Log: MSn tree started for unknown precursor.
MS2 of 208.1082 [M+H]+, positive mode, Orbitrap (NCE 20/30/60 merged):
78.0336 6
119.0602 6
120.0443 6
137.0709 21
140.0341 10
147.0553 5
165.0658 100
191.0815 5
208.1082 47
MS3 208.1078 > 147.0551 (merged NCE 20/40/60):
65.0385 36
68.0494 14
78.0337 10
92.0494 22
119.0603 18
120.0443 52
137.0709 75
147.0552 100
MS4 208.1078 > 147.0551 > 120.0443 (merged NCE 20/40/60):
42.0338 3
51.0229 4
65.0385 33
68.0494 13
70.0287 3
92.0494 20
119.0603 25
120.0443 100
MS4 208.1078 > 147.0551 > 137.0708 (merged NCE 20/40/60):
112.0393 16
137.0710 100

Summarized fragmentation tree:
C10H14N3O2+ -(C2H7NO)-> C8H7N2O+ -(CHN)-> C7H6NO+
Provide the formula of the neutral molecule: C10H13N3O2. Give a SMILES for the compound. O=C(O)c1ccc(N2CCNCC2)nc1.
